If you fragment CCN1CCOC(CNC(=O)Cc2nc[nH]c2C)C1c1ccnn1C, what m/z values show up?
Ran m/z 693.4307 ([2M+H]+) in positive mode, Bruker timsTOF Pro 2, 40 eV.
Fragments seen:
152.084	12	C7H10N3O+
347.218	100	C17H27N6O2+
